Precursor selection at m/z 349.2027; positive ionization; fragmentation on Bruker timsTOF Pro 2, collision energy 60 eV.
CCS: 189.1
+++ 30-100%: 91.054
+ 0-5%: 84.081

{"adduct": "[M+H]+", "formula": "C21H24N4O", "rdbe": "12", "groups": "amide, nitrile, benzene ring, pyridine, piperidine", "smiles": "c1ccnc(NC2CCN(C(=O)C(CC)c3ccccc3)CC2)c1C#N"}
